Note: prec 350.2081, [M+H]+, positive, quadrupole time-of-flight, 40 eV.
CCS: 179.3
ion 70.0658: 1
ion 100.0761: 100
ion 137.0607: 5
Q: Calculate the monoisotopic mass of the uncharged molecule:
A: 349.2002
Q: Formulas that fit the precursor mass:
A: C18H33ClFNS (+0.6 ppm), C18H27N3O4 (+1.9 ppm), C11H24FN9O3 (+6.3 ppm), C18H30ClF2NO (+6.9 ppm), C14H23N9O2 (+9.6 ppm); 29 CHNOPSFCl formulas within 10 ppm
Q: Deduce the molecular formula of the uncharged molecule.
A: C18H27N3O4
Q: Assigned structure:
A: CCc1oc(C(=O)N2CCN(C(=O)CN3CCOCC3)CC2)cc1C
